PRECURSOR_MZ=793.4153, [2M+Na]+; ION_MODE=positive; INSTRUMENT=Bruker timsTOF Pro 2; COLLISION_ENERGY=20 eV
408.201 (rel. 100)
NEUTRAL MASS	385.2114
FORMULA	C20H27N5O3
FRAGMENTS	408.201 C20H27N5NaO3+
